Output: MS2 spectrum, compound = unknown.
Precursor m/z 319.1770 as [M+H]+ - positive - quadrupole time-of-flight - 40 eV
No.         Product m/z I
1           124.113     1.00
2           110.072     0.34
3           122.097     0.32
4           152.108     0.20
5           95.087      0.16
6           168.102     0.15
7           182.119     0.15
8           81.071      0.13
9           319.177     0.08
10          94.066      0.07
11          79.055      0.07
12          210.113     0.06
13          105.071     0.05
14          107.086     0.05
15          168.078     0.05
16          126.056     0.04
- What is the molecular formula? C16H22N4O3
- Proposed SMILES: O=C(O)C1CC2CCCCC2N1C(=O)Cn1cc(C2CC2)nn1
